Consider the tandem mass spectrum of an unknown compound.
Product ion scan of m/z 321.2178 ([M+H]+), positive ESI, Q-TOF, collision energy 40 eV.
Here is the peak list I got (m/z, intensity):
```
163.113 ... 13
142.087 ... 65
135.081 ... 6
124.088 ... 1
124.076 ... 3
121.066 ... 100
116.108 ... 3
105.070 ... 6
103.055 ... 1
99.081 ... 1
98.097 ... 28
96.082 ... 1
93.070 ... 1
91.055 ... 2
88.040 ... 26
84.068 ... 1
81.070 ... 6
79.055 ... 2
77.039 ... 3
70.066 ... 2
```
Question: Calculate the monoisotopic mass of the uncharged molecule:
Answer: 320.2100
Question: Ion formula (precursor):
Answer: C18H29N2O3+
Question: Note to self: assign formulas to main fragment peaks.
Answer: 163.113 C11H15O+, 142.087 C7H12NO2+, 135.081 C9H11O+, 121.066 C8H9O+, 98.097 C6H12N+
Question: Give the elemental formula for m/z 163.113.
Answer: C11H15O+
Question: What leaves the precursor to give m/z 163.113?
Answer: C7H14N2O2
Question: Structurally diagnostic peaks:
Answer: 91.055 = benzyl/tropylium; 77.039 = phenyl
Question: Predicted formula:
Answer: C18H28N2O3
Question: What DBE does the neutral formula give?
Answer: 6
Question: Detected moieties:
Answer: alcohol, urea, benzene ring, piperidine
Question: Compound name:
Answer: 3-(hydroxymethyl)-N-[(2-methyl-4-propoxyphenyl)methyl]piperidine-1-carboxamide
Question: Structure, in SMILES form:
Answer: CCCOc1ccc(CNC(=O)N2CCCC(CO)C2)c(C)c1
